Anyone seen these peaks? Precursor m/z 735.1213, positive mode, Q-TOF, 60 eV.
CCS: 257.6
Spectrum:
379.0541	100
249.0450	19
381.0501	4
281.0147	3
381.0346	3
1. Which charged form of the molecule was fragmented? [2M+Na]+
2. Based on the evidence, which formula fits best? C18H16N2O2S2
3. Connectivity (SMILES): Cc1ccc(-c2csc3ncnc(SC4CC(C)OC4=O)c23)cc1
